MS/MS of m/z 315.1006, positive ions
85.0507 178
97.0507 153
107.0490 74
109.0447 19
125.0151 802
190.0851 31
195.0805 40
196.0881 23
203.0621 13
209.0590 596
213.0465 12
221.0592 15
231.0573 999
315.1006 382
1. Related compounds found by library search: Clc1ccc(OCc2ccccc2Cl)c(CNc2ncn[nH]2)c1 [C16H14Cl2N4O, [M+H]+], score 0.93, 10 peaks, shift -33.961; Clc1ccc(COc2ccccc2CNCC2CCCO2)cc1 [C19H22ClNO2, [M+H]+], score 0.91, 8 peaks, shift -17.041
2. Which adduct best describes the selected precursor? [M+H]+
3. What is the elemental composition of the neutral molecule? C16H15ClN4O
4. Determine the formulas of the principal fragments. 231.0573 C14H12ClO+, 195.0805 C14H11O+, 190.0851 C9H10N4O+, 125.0151 C7H6Cl+, 107.0490 C7H7O+, 97.0507 C3H5N4+, 85.0507 C2H5N4+
5. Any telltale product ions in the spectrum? 125.0151 = chlorobenzyl
6. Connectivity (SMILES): Clc1cccc(COc2ccccc2CNc2ncn[nH]2)c1
7. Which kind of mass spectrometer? Orbitrap ID-X
8. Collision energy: 20% (normalized)
